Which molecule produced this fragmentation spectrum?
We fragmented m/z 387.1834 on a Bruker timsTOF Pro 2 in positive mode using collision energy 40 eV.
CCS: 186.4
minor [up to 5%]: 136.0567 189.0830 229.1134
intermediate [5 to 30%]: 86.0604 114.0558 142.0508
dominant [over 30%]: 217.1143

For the [M+H]+ case the neutral comes to 387.1834 - 1.0073 = 386.1761 Da.
formula_candidates=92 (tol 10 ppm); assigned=C20H23FN4O3; error=+1.8 ppm; rdbe=11
Breaking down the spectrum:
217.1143 C13H14FN2+, loss of C7H10N2O3
142.0508 C6H8NO3+, loss of C14H16FN3
114.0558 C5H8NO2+, loss of C15H16FN3O
86.0604 C4H8NO+, loss of C16H16FN3O2
It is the C20H23FN4O3 compound drawn as CC1(C)CN(C(=O)CN2CCOCC2=O)C1c1nccn1-c1ccc(F)cc1.
